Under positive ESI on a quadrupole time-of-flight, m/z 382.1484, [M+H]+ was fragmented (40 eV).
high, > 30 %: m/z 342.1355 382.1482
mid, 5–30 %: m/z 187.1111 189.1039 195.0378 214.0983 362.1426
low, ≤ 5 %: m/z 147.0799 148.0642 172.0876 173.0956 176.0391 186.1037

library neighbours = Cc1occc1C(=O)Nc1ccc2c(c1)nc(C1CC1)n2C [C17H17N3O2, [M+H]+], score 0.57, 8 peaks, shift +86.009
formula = C20H17F2N5O
fragments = 362.1426 C20H17FN5O+, 342.1355 C20H16N5O+, 214.0983 C12H12N3O+, 195.0378 C9H5F2N2O+
neutral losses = FH (hydrogen fluoride) to 362.1426
smiles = Cn1c(C2CC2)nc2cc(NC(=O)c3ccc4[nH]c(C(F)F)nc4c3)ccc21
